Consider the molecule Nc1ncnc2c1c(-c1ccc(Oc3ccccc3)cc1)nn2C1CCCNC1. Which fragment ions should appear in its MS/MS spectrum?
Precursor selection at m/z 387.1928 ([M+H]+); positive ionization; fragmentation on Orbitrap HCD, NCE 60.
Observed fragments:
* 55.054|48
* 56.049|226
* 84.080|957
* 183.079|53
* 209.046|57
* 277.109|49
* 287.093|127
* 304.120|999
